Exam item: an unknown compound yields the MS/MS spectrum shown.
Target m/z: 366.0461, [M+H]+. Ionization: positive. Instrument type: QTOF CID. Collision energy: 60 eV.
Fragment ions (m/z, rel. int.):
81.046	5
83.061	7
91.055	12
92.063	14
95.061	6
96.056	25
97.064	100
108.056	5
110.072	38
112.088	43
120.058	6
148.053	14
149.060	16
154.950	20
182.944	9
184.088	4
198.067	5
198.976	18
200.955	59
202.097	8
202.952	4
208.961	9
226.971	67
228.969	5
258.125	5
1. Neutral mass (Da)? 365.0375
2. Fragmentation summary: 226.971 C9H8BrO2+; 200.955 C7H6BrO2+; 112.088 C5H10N3+; 110.072 C5H8N3+; 96.056 C4H6N3+
3. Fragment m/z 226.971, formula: C9H8BrO2+
4. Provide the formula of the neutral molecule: C15H16BrN3O3
5. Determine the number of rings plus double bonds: 9
6. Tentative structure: C1COc2cc(CC(=O)N(C)c3ccn(C)n3)c(Br)cc2O1
